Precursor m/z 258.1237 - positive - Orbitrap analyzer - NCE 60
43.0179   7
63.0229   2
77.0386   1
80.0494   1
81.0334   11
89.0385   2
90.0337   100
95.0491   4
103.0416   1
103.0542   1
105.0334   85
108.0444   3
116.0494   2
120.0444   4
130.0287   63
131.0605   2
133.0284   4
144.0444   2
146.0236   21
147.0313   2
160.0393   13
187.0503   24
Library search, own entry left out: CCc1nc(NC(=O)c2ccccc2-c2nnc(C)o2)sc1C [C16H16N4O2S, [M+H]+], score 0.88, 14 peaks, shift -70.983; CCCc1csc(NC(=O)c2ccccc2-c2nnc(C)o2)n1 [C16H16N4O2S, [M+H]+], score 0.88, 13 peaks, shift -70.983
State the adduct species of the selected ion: [M+H]+
What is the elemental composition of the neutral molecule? C14H15N3O2
Substructure-indicative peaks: 105.0334 = benzoyl
Moieties: amide, benzene ring, pyrrolidine
Compound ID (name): 2-methyl-5-[2-(pyrrolidine-1-carbonyl)phenyl]-1,3,4-oxadiazole
Predicted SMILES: Cc1nnc(-c2ccccc2C(=O)N2CCCC2)o1
